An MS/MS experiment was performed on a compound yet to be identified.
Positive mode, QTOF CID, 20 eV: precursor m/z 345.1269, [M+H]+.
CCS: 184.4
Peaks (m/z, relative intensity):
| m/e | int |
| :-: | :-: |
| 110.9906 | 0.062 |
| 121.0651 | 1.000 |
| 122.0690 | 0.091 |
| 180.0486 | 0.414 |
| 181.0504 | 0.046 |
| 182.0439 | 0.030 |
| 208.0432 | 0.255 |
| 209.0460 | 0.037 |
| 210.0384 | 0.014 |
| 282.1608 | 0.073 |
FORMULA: C18H20N2O3S
SMILES: COc1ccc(CNC(=O)C2CCCN2C(=O)c2cccs2)cc1
